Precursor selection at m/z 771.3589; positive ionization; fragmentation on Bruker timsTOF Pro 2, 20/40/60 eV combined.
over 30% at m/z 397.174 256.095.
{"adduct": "[2M+Na]+", "formula": "C20H26N2O5", "precursor_ion": "C40H52N4NaO10+", "fragments": "397.174 C20H26N2NaO5+", "smiles": "Cc1ccc(N2CCC(C(=O)N(CC(=O)O)C3CCOCC3)C2=O)cc1C"}
